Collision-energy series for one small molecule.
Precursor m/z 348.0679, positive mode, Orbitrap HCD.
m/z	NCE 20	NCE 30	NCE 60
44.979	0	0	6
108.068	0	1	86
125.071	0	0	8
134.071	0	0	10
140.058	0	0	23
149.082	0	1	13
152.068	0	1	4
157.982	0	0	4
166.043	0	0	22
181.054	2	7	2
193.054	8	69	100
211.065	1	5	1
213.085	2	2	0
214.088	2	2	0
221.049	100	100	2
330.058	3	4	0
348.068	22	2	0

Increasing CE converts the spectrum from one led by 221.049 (C9H9N4OS+) to one led by 193.054 (C8H9N4S+).
Which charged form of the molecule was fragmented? [M+H]+. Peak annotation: 221.049 C9H9N4OS+, 193.054 C8H9N4S+, 149.082 C7H9N4+. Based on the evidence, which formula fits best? C15H14ClN5OS. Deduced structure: Cc1cc(C)n2nc(SCC(=O)Nc3ccc(Cl)cc3)nc2n1.
